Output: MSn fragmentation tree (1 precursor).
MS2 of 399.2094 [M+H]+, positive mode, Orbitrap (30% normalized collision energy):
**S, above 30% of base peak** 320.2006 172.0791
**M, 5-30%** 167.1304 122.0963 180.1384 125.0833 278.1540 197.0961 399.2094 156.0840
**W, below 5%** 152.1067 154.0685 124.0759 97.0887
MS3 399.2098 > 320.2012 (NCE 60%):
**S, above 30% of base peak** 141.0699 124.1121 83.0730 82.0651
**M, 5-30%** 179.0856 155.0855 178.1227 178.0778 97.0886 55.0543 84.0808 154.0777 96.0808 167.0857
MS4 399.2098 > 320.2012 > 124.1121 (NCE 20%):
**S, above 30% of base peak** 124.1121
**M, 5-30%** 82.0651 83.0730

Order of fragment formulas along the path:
C23H31N2O2S+ -(CH5NOS)-> C22H26NO+ -(C14H12O)-> C8H14N+
From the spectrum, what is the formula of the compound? C23H30N2O2S
Enter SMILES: c1cc(CCCC(=O)N2CCCC23CCCS(=O)(=NC)C3)cc2ccccc12
